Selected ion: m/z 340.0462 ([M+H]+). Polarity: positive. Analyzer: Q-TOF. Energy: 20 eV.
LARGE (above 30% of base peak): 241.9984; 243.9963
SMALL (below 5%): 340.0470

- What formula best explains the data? C14H15BrFN3O
- Which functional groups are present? tertiary amine, benzene ring, aryl fluoride, aryl bromide
- Substance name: 5-bromo-2-[(5-ethyl-1,3,4-oxadiazol-2-yl)methyl]-8-fluoro-1,2,3,4-tetrahydroisoquinoline
- What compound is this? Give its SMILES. CCc1nnc(CN2CCc3c(Br)ccc(F)c3C2)o1
